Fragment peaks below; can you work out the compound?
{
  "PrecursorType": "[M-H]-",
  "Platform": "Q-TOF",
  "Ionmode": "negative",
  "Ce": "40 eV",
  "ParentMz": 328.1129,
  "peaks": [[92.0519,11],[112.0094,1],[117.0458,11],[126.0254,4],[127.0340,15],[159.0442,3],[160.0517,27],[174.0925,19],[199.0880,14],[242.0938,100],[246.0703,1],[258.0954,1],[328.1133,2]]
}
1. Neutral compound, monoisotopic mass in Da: 329.1198
2. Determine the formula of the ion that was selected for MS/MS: C17H18N3O2S-
3. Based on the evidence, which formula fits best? C17H19N3O2S
4. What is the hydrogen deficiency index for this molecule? 10
5. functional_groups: amide; benzene ring; thiazole
6. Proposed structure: Cc1nc(NC(=O)c2ccc(NC(=O)C3CC3C)cc2)sc1C
